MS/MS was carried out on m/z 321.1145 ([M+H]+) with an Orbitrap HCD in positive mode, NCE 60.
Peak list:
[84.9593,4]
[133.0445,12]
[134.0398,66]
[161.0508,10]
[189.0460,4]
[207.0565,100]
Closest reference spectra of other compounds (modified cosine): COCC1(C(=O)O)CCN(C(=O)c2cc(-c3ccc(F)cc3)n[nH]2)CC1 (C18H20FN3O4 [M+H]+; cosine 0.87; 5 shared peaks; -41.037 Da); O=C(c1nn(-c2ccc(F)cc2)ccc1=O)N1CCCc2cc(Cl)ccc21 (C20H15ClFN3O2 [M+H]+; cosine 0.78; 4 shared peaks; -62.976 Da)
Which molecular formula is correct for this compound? C18H13FN4O
Can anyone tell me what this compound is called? 5-[3-(4-fluorophenyl)-1H-pyrazol-5-yl]-3-(2-methylphenyl)-1,2,4-oxadiazole
Annotation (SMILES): Cc1ccccc1-c1noc(-c2cc(-c3ccc(F)cc3)n[nH]2)n1
